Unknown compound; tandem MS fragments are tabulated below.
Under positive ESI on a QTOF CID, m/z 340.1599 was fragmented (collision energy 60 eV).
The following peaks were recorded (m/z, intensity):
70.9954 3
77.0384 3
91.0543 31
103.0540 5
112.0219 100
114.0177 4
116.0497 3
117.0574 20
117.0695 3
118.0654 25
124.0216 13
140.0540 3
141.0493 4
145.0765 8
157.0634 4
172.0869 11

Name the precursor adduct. [M+H]+
Computed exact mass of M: 339.1518
Which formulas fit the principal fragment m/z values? 118.0654 C8H8N+, 112.0219 C5H6NS+, 91.0543 C7H7+
Provide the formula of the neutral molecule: C18H21N5S
Compound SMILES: CC(NCc1cnc(C2CCC2)s1)c1ccc(-n2cncn2)cc1
